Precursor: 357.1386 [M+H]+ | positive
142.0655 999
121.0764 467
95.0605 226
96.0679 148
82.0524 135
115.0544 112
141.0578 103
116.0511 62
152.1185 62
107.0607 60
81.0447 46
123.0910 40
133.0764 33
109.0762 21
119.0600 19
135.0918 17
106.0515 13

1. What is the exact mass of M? 356.1307
2. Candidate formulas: C18H20N4O2S (+1.8 ppm), C15H16N8O3 (-9.0 ppm), C15H21F5N2S (-9.1 ppm); 84 CHNOPSFCl formulas within 10 ppm
3. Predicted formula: C18H20N4O2S
4. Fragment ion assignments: 142.0655 C10H8N+; 121.0764 C7H9N2+; 96.0679 C5H8N2+; 95.0605 C5H7N2+; 82.0524 C4H6N2+
5. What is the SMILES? n1cccc2cccc(CS(=O)(=O)NCC3CCc4nccn4C3)c12
6. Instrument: Bruker timsTOF Pro 2
7. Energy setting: 60 eV
8. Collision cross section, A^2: 178.2
